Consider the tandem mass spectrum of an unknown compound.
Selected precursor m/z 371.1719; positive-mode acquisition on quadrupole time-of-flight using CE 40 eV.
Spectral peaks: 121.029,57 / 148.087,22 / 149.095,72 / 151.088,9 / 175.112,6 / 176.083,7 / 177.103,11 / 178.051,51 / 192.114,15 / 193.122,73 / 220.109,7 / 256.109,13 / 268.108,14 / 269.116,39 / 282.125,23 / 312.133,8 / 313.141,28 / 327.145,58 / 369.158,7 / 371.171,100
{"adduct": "[M+H]+", "formula": "C19H22N4O4", "smiles": "Cc1nc(N2CCOCC2)ccc1NC(=O)c1ccc(OCC(N)=O)cc1", "name": "4-(carbamoylmethoxy)-N-[2-methyl-6-(morpholin-4-yl)pyridin-3-yl]benzamide"}
